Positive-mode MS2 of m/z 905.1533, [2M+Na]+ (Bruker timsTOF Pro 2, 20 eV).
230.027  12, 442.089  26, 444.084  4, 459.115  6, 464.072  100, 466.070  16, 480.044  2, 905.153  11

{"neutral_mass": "441.0817", "formula": "C21H19N3O4S2", "smiles": "CNS(=O)(=O)c1ccc2c(c1)N(C(=O)c1ccccc1NC(=O)c1cccs1)CC2"}
